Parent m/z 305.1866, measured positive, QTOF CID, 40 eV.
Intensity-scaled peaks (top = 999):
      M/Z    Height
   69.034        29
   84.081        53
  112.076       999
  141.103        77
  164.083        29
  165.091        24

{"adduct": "[M+H]+", "precursor_ion": "C17H25N2O3+", "formula": "C17H24N2O3", "smiles": "COc1cc2c(cc1OC)CN(CCN1CCCC1=O)CC2"}
